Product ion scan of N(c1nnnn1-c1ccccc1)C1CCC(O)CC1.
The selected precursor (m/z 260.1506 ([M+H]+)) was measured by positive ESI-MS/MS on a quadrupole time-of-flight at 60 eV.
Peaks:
**over 30%** 77.039,92.049,104.050,119.061
**5 to 30%** 65.038,79.055,81.071
**up to 5%** 105.048,107.062,118.055,130.068
CCS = 163.4
